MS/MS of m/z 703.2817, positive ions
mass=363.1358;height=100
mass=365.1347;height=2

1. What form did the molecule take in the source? [2M+Na]+
2. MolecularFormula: C16H24N2O4S
3. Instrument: Bruker timsTOF Pro 2
4. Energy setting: 20/40/60 eV combined
5. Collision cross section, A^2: 260.0
